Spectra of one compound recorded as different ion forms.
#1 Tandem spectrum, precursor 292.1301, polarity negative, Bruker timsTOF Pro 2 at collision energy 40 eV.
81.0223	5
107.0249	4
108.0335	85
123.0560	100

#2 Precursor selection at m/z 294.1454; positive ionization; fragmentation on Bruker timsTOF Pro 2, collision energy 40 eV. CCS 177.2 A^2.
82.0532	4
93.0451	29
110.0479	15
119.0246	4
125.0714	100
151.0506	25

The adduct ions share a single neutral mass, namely 293.1374 from 292.1301 as [M-H]-, 293.1381 from 294.1454 as [M+H]+.
Question: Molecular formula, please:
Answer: C14H19N3O4
Question: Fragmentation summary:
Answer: from the [M+H]+ precursor, 151.0506 C7H7N2O2+; 125.0714 C6H9N2O+; 110.0479 C5H6N2O+; 93.0451 C5H5N2+; 82.0532 C4H6N2+
Question: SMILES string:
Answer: COc1cc(NC(=O)NC2CCC(C(=O)O)CC2)ccn1
Question: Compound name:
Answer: 4-{[(2-methoxypyridin-4-yl)carbamoyl]amino}cyclohexane-1-carboxylic acid
